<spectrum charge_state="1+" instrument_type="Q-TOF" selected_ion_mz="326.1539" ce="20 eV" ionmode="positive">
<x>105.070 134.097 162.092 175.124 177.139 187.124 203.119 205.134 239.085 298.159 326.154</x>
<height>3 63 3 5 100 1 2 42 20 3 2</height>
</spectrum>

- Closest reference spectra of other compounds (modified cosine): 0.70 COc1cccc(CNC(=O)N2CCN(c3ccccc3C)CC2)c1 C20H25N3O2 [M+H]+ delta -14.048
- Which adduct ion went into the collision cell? [M+H]+
- Exact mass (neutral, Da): 325.1460
- Formula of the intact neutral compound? C15H23N3O3S
- Which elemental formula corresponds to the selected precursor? C15H24N3O3S+
- Annotate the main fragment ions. 298.159 C14H24N3O2S+; 239.085 C11H15N2O2S+; 205.134 C12H17N2O+; 177.139 C11H17N2+; 175.124 C11H15N2+; 134.097 C9H12N+
- Compute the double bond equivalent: 6
- Groups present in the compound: lactam; sulfonamide; benzene ring
- SMILES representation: CC(C)NS(=O)(=O)N1CCCNC(=O)C1Cc1ccccc1
- So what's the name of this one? 2-benzyl-3-oxo-N-(propan-2-yl)-1,4-diazepane-1-sulfonamide
